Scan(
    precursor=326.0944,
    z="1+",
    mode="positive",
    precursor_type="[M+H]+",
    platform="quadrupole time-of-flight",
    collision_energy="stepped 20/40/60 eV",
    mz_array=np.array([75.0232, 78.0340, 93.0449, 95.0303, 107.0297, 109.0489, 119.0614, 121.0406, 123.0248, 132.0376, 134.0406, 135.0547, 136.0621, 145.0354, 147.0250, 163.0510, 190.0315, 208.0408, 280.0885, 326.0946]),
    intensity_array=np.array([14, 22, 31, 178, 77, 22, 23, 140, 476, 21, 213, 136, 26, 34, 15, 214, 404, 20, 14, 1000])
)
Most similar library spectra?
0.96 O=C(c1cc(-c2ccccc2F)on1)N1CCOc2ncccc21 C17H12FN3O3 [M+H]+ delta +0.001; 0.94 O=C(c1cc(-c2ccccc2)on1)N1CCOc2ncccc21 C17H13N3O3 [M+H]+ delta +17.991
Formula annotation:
C17H12FN3O3
What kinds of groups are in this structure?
amide; benzene ring; pyridine; aryl fluoride
Identify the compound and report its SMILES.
O=C(c1cc(-c2ccc(F)cc2)on1)N1CCOc2ncccc21
